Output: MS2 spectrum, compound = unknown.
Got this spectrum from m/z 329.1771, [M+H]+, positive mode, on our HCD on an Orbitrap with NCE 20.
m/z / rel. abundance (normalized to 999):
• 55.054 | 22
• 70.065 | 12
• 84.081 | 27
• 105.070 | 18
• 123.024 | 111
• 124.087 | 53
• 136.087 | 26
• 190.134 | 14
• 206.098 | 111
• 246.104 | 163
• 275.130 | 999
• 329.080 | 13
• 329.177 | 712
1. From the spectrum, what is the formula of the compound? C18H21FN4O
2. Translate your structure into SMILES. O=C(c1ccccc1F)N1CCCCC1c1nncn1CC1CC1
3. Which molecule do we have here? 2-[4-(CYCLOPROPYLMETHYL)-4H-1,2,4-TRIAZOL-3-YL]-1-(2-FLUOROBENZOYL)PIPERIDINE
